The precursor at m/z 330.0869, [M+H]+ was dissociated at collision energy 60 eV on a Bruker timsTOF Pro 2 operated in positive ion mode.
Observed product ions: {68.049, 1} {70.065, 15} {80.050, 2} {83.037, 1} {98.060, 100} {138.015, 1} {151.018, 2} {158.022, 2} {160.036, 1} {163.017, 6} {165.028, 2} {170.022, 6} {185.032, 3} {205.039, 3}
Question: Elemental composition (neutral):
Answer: C14H11F4N3O2
Question: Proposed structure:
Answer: CN1CC(c2nc(-c3ccc(C(F)(F)F)cc3F)no2)CC1=O
